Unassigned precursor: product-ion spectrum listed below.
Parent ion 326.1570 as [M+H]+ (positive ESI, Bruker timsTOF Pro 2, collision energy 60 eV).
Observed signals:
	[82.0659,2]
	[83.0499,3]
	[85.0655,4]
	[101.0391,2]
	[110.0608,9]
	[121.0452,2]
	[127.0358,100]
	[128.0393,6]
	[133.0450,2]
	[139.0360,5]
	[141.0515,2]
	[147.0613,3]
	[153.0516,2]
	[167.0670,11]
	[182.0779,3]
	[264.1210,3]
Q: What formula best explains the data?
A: C17H21F2NO3
Q: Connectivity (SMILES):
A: COC1(C(=O)N2CCC(c3c(F)cccc3F)C2)CCOCC1
Q: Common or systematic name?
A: 3-(2,6-difluorophenyl)-1-(4-methoxyoxane-4-carbonyl)pyrrolidine
